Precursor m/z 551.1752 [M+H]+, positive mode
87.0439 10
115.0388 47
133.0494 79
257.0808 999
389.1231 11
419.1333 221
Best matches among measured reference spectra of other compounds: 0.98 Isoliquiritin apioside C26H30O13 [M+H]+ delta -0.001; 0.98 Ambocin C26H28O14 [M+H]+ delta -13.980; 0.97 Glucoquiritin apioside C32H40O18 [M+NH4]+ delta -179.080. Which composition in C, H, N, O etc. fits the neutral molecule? C26H30O13. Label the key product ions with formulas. 419.1333 C21H23O9+; 257.0808 C15H13O4+; 133.0494 C5H9O4+; 115.0388 C5H7O3+. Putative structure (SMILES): O=C(C=Cc1ccc(O)cc1)c1ccc(OC2OC(CO)C(O)C(O)C2OC2OCC(O)(CO)C2O)cc1O. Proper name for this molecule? Licraside. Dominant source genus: Glycyrrhiza. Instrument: Orbitrap ID-X. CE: 15% (normalized).
